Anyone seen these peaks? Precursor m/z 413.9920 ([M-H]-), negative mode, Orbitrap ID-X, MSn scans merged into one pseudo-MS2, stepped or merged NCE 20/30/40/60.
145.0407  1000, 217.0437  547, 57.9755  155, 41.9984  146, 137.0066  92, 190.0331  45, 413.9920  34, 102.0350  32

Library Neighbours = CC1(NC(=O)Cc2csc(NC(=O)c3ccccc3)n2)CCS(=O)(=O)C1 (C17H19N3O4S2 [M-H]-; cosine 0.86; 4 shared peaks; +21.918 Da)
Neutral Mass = 414.9990
Formula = C18H14BrN3O2S
Smiles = c1cccc(C(=O)Nc2nc(CC(=O)Nc3cccc(Br)c3)cs2)c1
